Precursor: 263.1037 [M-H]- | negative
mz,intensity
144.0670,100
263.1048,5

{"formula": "C13H16N2O4", "fragments": "144.0670 C6H10NO3-", "groups": "carboxylic acid, amide, pyridine, morpholine", "smiles": "O=C(O)CC1COCCN1C(=O)Cc1ccncc1", "instrument": "Orbitrap ID-X", "collision_energy": "NCE 15"}
